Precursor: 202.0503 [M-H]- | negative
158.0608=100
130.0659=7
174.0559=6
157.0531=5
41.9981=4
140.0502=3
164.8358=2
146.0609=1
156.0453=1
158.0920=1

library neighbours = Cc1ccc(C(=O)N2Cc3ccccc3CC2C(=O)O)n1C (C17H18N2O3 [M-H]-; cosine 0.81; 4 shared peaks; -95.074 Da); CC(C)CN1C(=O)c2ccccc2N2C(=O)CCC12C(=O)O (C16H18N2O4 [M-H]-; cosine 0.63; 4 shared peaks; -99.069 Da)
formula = C11H9NO3
smiles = Cc1c(C(=O)O)[nH]c(=O)c2ccccc12
instrument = Orbitrap ID-X
collision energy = 60% (normalized)
